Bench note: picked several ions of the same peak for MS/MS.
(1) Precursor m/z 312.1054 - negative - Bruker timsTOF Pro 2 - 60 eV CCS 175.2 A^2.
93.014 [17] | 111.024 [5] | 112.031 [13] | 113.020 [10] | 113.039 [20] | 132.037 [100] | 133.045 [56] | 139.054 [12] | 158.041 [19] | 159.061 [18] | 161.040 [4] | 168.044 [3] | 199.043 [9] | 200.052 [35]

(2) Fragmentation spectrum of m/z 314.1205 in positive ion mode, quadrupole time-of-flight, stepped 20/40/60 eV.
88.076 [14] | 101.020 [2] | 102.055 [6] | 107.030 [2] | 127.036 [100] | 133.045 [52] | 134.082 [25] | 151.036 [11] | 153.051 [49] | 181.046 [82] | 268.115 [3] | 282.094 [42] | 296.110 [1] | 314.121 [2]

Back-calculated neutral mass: 313.1127 from 312.1054 as [M-H]-; 313.1132 from 314.1205 as [M+H]+.
- What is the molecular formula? C15H17F2NO4
- For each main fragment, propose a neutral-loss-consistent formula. from the [M-H]- precursor, 200.052 C12H7FNO-, 133.045 C9H6F-, 132.037 C9H5F-, 113.039 C9H5-, 93.014 C6H2F-
- Molecular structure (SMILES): COCCN(CC(=O)O)C(=O)C1CC1c1c(F)cccc1F
